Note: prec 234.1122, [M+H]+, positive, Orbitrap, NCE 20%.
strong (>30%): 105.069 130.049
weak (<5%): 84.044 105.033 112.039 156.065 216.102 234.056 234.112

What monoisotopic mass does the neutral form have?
233.1052
Candidate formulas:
C13H15NO3 (-1.2 ppm), C8H16ClN5O (+2.5 ppm), C8H15F4NO2 (+4.4 ppm); 6 CHNOPSFCl formulas within 5 ppm
Top-ranked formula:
C13H15NO3
Canonical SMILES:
CC(c1ccccc1)N1CC(C(=O)O)CC1=O
Which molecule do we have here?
5-oxo-1-(1-phenylethyl)pyrrolidine-3-carboxylic acid
